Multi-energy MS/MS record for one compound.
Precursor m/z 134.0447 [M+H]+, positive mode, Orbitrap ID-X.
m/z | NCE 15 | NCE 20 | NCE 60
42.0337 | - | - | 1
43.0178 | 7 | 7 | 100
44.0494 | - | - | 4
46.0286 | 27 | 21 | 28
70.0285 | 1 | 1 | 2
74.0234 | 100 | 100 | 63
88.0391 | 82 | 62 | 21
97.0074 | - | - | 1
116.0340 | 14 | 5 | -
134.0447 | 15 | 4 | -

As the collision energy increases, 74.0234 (C2H4NO2+) gives way to 43.0178 (C2H3O+) as the dominant ion.
Q: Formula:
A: C4H7NO4
Q: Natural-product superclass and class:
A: Amino acids and Peptides / Small peptides / Aminoacids
Q: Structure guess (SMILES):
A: NC(CC(=O)O)C(=O)O
